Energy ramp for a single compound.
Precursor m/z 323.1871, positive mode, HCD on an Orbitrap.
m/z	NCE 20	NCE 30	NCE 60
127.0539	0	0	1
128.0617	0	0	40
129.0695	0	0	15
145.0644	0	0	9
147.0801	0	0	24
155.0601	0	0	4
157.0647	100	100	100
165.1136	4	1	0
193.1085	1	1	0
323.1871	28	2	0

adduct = [M+H]+
formula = C19H22N4O
smiles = n1cn(C)c(C2CCN(C(=O)c3ccc4c(c3)CCC=C4)CC2)n1
